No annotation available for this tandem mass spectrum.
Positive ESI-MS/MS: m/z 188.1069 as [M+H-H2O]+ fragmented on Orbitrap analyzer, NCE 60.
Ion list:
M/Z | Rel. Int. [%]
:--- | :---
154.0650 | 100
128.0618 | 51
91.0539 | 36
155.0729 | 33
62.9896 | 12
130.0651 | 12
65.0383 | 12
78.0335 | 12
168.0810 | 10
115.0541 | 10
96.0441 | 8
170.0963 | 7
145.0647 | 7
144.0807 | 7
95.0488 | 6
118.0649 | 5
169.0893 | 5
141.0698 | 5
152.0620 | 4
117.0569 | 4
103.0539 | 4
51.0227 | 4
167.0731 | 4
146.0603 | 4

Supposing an [M+H-H2O]+ ion, M works out to 188.1069 + 17.0033 = 205.1102 Da.
My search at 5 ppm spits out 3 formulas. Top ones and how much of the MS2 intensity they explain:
C12H15NO2 -0.4 ppm, 63%
Highest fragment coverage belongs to C12H15NO2, which deviates by -0.4 ppm and has RDBE 6.
The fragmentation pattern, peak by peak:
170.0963 C12H12N+, loss of water (H2O)
155.0729 C11H9N+, loss of CH5O
154.0650 C11H8N+, loss of CH6O
145.0647 C10H9O+, loss of C2H5N
144.0807 C10H10N+, loss of C2H4O
130.0651 C9H8N+, loss of C3H6O
128.0618 C10H8+, loss of C2H6NO
115.0541 C9H7+, loss of C3H7NO
91.0539 C7H7+, loss of C5H7NO
Matched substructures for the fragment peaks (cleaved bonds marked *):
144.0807 *c1ccc(N2CCCC2)c(*)c1
91.0539 *c1ccc(C)cc1*
Verdict: 5-methyl-2-(pyrrolidin-1-yl)benzoic acid, formula C12H15NO2, SMILES Cc1ccc(N2CCCC2)c(C(=O)O)c1.
